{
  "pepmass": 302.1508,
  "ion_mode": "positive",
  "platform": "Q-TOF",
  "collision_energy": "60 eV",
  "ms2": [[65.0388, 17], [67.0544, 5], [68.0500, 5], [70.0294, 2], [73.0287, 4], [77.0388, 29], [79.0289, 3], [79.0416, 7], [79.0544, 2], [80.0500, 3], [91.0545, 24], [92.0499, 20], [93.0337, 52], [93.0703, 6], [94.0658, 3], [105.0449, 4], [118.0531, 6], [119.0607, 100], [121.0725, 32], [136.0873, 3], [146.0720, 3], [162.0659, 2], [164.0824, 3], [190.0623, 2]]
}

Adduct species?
[M+H]+
What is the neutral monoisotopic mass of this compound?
301.1426
Can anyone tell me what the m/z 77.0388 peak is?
C6H5+
Assigned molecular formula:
C16H19N3O3
Determine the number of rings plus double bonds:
9
What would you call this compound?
rac-(1R,2S,3R,4S)-3-(2-cyclopropylpyrimidine-4-amido)bicyclo[2.2.1]heptane-2-carboxylic acid
Inferred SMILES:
O=C(NC1C2CCC(C2)C1C(=O)O)c1ccnc(C2CC2)n1
